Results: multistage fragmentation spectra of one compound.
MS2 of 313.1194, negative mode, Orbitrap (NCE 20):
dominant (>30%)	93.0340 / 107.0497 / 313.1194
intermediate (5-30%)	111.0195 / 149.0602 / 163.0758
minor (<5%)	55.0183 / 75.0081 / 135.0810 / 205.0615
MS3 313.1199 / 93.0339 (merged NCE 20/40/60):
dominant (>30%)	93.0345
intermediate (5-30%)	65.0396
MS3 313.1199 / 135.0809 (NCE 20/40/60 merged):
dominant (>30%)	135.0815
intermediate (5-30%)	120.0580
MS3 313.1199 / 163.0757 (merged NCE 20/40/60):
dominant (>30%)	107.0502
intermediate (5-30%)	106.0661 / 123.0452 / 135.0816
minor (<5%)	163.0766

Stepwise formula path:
C17H17N2O4-, minus C11H12N2O3 gives C6H5O-
Which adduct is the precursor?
[M-H]-
Proposed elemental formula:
C17H18N2O4
Annotation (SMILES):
O(CC(=O)NNC(=O)COc1ccccc1)c1ccc(C)cc1
